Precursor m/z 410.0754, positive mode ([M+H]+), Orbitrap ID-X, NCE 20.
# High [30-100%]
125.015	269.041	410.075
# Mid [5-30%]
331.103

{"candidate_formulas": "C15H24Cl2F3NS2 (+0.5 ppm), C18H20ClN3O2S2 (-1.0 ppm), C15H18ClF2N3O4S (+1.6 ppm), C11H23Cl2FN5O2PS (+2.5 ppm); 112 CHNOPSFCl formulas within 5 ppm", "formula": "C18H20ClN3O2S2", "fragments": "269.041 C11H13N2O2S2+; 125.015 C7H6Cl+", "class": "Benzenoids > Benzene and substituted derivatives > Halobenzenes", "groups": "sulfonamide, benzene ring, thiophene, pyrazole, aryl chloride", "smiles": "Cc1[nH]nc(-c2c(C)sc(C)c2S(=O)(=O)NCc2ccc(Cl)cc2)c1C", "name": "N-[(4-CHLOROPHENYL)METHYL]-4-(3,4-DIMETHYL-1H-PYRAZOL-5-YL)-2,5-DIMETHYLTHIOPHENE-3-SULFONAMIDE"}
